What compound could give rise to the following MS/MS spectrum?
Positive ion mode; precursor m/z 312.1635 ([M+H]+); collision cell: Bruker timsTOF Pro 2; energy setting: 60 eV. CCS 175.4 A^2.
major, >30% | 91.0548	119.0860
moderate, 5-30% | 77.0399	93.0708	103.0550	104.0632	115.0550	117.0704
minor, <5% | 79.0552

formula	C16H25NO3S
smiles	Cc1cc(C)cc(CN(C)CC2(O)CCS(=O)(=O)CC2)c1
